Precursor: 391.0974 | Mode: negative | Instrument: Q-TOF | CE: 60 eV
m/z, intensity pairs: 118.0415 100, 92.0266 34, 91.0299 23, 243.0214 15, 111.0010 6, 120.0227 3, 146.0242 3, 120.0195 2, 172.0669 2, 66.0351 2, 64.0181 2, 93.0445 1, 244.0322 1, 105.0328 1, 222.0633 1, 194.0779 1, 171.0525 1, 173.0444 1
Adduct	[M-H]-
Neutral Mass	392.1040
Formula	C21H17ClN4O2
Rdbe	15
Smiles	c1cccc(C(=O)NCc2nnc3ccccn23)c1OCc1ccc(Cl)cc1
